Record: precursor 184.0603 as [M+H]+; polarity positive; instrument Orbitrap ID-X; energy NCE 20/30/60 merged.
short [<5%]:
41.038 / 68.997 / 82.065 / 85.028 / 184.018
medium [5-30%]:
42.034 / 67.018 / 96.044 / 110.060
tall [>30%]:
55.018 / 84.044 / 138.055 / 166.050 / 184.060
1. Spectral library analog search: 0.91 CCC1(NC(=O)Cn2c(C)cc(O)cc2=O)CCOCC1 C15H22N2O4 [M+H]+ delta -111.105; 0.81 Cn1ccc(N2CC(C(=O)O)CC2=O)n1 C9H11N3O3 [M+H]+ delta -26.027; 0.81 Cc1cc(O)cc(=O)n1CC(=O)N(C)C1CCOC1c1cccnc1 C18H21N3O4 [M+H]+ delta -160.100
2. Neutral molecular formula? C8H9NO4
3. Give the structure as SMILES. Cc1cc(O)cc(=O)n1CC(=O)O
